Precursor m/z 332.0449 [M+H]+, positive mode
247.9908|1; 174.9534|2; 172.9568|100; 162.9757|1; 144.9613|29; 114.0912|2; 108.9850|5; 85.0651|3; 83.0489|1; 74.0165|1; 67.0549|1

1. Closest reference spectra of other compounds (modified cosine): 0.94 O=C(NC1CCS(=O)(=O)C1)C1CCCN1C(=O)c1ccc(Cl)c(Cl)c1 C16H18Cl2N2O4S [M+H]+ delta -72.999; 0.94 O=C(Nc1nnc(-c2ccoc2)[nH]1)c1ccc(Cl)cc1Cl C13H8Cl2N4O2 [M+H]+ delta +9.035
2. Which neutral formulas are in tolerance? C14H15Cl2NO4 (-0.6 ppm), C10H15F2NO5S2 (+5.0 ppm), C19H4F3N3 (+5.7 ppm), C10H10ClF4N3O3 (+8.9 ppm); 88 CHNOPSFCl formulas within 10 ppm
3. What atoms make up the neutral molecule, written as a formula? C14H15Cl2NO4
4. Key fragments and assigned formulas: 172.9568 C7H3Cl2O+, 144.9613 C6H3Cl2+, 108.9850 C6H2Cl+
5. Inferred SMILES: O=C(O)CN(C(=O)c1cccc(Cl)c1Cl)C1CCOCC1
6. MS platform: Bruker timsTOF Pro 2
7. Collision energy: stepped 20/40/60 eV
8. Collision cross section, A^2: 166.8
